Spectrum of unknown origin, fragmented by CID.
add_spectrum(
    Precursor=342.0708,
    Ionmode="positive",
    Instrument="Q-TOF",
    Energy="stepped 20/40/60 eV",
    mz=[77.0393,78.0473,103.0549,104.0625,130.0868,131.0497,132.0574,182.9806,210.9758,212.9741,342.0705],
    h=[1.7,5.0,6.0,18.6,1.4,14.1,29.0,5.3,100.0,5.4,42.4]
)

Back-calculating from [M+H]+, 342.0708 - 1.0073 yields a neutral mass of 341.0635 Da.
The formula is C15H20BrNO3 (+2.5 ppm, RDBE 6).
Formulas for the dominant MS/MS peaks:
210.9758 C9H8BrO+, loss of C6H13NO2
182.9806 C8H8Br+, loss of C7H13NO3
132.0574 C9H8O+, loss of C6H13BrNO2
131.0497 C9H7O+, loss of C6H14BrNO2
104.0625 C8H8+, loss of C7H13BrNO3
103.0549 C8H7+, loss of C7H14BrNO3
78.0473 C6H6+, loss of C9H15BrNO3
The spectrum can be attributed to [(2S,4S)-1-[(5-bromo-2,3-dihydro-1-benzofuran-7-yl)methyl]-4-methoxypyrrolidin-2-yl]methanol, C15H20BrNO3, COC1CC(CO)N(Cc2cc(Br)cc3c2OCC3)C1.
